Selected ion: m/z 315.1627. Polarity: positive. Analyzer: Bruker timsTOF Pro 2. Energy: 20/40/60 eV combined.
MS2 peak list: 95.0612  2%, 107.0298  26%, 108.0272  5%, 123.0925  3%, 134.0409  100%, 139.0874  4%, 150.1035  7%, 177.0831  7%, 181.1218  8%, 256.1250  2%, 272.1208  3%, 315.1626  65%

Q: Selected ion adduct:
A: [M+H]+
Q: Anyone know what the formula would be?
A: C17H19FN4O
Q: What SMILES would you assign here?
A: CCn1cc(C2CN(Cc3ccc(F)c(C#N)c3)CCO2)cn1
